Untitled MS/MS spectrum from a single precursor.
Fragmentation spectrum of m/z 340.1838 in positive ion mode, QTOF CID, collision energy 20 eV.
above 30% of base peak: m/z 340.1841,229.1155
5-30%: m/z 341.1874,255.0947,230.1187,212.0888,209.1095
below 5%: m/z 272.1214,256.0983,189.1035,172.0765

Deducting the [M+H]+ adduct from the precursor gives 340.1838 - 1.0073 = 339.1765 Da.
Mass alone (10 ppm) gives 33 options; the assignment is C17H23F2N3O2, error +2.0 ppm, RDBE 7.
Going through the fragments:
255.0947 C12H13F2N2O2+, loss of C5H11N
229.1155 C11H15F2N2O+, loss of C6H9NO
212.0888 C11H12F2NO+, loss of C6H12N2O
Cleavage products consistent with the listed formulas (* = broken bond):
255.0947 *C(=O)NC1CCN(c2ccccc2OC(F)F)C1
229.1155 *NC1CCN(c2ccccc2OC(F)F)C1
212.0888 *C1CCN(c2ccccc2OC(F)F)C1
Answer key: 1-{1-[2-(difluoromethoxy)phenyl]pyrrolidin-3-yl}-3-(1-methylcyclobutyl)urea (C17H23F2N3O2); SMILES CC1(NC(=O)NC2CCN(c3ccccc3OC(F)F)C2)CCC1
